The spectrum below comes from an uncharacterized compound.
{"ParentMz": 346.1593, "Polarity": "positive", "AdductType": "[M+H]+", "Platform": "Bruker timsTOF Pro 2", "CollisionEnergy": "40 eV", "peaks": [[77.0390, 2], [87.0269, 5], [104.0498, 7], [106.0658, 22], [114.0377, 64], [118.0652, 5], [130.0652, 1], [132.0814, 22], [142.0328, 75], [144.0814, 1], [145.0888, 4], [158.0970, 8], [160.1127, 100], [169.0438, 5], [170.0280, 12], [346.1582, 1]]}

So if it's [M+H]+, the molecule itself is 346.1593 - 1.0073 = 345.1520 Da.
Of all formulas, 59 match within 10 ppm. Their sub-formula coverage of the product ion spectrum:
C15H24FN3O3S -0.6 ppm, 100%
C16H28NO3PS -2.1 ppm, 98%
C18H23N3O2S +2.7 ppm, 100%
C13H24ClN7S +5.2 ppm, 97%
C15H27N3O2S2 -7.1 ppm, 97%
Rather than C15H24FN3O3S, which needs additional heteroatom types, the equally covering C18H23N3O2S is selected (+2.7 ppm, RDBE 9).
Assigned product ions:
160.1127 C11H14N+, loss of C7H10N2O2S
142.0328 C6H8NOS+, loss of C12H16N2O
132.0814 C9H10N+, loss of C9H14N2O2S
114.0377 C5H8NS+, loss of C13H16N2O2
106.0658 C7H8N+, loss of C11H16N2O2S
Annotation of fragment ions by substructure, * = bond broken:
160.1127 *C1CCN(c2ccccc2)CC1
142.0328 *Cn1c(C)c(C)sc1=O
The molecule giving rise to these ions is Cc1sc(=O)n(CC(=O)NC2CCN(c3ccccc3)CC2)c1C (C18H23N3O2S).
